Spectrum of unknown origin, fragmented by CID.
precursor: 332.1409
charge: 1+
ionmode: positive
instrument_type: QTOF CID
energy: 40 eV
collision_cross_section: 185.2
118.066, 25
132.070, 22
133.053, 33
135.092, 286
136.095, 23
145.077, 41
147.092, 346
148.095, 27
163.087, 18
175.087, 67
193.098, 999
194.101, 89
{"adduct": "[M+H]+", "formula": "C17H18FN3O3", "groups": "amide, alcohol, aniline nitrogen, benzene ring, aryl fluoride", "smiles": "CC(Nc1cccc(NC(=O)CO)c1)C(=O)Nc1cccc(F)c1"}
